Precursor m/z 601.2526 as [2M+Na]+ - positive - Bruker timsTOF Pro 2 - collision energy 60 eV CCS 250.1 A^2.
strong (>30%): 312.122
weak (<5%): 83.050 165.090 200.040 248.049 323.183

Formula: C16H19NO4
Precursor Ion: C32H38N2NaO8+
Smiles: c1cc2oc(C(=O)NCC3(O)CCOCC3)cc2cc1C
